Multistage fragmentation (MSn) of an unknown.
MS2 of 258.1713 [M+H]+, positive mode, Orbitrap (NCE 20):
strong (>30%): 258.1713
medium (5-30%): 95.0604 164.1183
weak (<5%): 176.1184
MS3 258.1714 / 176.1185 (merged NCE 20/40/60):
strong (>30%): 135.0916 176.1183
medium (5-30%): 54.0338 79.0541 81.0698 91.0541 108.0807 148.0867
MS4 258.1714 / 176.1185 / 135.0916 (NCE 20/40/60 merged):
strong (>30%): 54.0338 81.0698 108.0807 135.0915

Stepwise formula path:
C14H20N5+, minus C4H6N2 gives C10H14N3+, minus C2H3N gives C8H11N2+
formula: C14H19N5
smiles: Cc1nc2c(c(NCc3cnn(C)c3)n1)CCCC2
